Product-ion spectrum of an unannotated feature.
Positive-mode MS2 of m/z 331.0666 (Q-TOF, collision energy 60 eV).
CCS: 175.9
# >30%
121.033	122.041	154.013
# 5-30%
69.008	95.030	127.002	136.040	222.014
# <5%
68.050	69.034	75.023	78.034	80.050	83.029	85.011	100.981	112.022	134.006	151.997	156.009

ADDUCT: [M+H]+
FORMULA: C15H11FN4O2S
SMILES: O=C(Nc1nc(-c2ccc(F)cc2)ns1)c1cc(C2CC2)on1
